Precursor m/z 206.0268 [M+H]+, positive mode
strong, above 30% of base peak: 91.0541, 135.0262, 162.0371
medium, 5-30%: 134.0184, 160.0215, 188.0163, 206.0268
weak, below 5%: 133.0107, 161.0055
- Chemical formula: C10H7NO2S
- SMILES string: O=C(O)c1ccc(-c2cscn2)cc1
- MS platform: Orbitrap ID-X
- CE: 45% (normalized)
